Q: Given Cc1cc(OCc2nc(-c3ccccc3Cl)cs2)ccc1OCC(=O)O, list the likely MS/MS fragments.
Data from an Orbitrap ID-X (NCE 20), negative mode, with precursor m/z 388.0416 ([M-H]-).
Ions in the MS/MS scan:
75.008: 71 "C2H3O3-"
107.050: 75 "C7H7O-"
122.037: 952
135.045: 999 "C8H7O2-"
136.053: 89
180.042: 436
329.028: 88 "C17H12ClNO2S-"
388.042: 130 "C19H15ClNO4S-"
